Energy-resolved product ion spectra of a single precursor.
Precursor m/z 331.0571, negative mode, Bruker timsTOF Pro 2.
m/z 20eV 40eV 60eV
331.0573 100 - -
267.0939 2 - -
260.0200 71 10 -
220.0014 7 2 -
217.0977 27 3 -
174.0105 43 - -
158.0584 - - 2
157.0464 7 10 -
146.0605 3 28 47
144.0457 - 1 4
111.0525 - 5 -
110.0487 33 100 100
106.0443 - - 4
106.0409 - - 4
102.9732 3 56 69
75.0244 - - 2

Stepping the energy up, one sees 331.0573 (C13H13F2N2O4S-) lose its lead to 110.0487 (C5H6N2O-).
Q: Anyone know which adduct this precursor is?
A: [M-H]-
Q: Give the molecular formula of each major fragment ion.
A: 174.0105 C5H6N2O3S-; 110.0487 C5H6N2O-
Q: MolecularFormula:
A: C13H14F2N2O4S
Q: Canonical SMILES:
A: CCc1nnc(CS(=O)(=O)Cc2cccc(OC(F)F)c2)o1
Q: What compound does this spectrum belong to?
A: 2-({[3-(difluoromethoxy)phenyl]methanesulfonyl}methyl)-5-ethyl-1,3,4-oxadiazole
